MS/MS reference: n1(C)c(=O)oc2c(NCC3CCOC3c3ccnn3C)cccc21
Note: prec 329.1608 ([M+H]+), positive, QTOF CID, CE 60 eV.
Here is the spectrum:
+++ (> 30 %): 94.0643	121.0767 [C7H9N2+]	122.0842 [C7H10N2+]	134.0481 [C7H6N2O+]	149.0717 [C8H9N2O+]	161.0353 [C8H5N2O2+]	177.0667 [C9H9N2O2+]
++ (5–30 %): 77.0395 [C6H5+]	80.0504 [C5H6N+]	93.0580 [C6H7N+]	95.0627 [C5H7N2+]	106.0657 [C7H8N+]	107.0618 [C6H7N2+]	108.0448 [C6H6NO+]	120.0450 [C7H6NO+]	122.0608 [C7H8NO+]	123.0920 [C7H11N2+]	135.0924 [C8H11N2+]	149.0479	153.1031 [C8H13N2O+]
CCS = 169.8
